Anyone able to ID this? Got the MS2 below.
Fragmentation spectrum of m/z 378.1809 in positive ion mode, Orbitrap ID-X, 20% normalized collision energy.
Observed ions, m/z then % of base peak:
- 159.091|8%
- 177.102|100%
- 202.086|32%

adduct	[M+H]+
neutral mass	377.1739
precursor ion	C22H24N3O3+
fragments	202.086 C12H12NO2+; 177.102 C10H13N2O+; 159.091 C10H11N2+
formula	C22H23N3O3
rdbe	13
groups	amide, lactam, benzene ring
smiles	O=C1Cc2cc(CCCC(=O)Nc3ccccc3N3CCCC3=O)ccc2N1
